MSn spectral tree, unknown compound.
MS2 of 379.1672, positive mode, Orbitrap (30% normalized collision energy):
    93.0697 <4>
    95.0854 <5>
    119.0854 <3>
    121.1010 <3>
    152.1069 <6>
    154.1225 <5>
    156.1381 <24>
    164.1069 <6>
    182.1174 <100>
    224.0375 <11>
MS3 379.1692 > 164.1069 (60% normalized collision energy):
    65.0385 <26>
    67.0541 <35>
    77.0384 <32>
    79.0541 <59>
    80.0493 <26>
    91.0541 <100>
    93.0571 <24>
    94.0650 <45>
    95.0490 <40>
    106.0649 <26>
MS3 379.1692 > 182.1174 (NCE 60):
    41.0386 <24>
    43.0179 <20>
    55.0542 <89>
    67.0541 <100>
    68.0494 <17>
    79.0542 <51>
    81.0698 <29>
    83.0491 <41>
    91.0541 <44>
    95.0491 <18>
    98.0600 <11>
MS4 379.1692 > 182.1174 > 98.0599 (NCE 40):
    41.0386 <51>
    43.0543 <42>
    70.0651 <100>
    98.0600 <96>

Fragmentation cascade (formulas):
C19H27N2O4S+ -(C9H13NO3S)-> C10H14NO+
C19H27N2O4S+ -(C9H11NO2S)-> C10H16NO2+ -(C5H8O)-> C5H8NO+
{"adduct": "[M+H]+", "formula": "C19H26N2O4S", "smiles": "CSc1cc2c(cc1NC(=O)N1CCC(C3CCOCC3)C1)OCCO2"}
